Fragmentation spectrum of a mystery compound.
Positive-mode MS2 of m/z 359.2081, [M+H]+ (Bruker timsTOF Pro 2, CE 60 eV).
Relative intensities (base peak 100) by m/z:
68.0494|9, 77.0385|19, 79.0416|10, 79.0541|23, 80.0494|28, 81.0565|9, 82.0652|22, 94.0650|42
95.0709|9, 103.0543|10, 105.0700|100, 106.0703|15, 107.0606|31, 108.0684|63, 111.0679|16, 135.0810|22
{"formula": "C19H26N4O3", "name": "3-(2,3-dimethylphenoxy)-1-[(3S,4S)-3-methoxy-4-(1-methyl-1H-1,2,3-triazol-4-yl)pyrrolidin-1-yl]propan-1-one", "smiles": "COC1CN(C(=O)CCOc2cccc(C)c2C)CC1c1cn(C)nn1"}
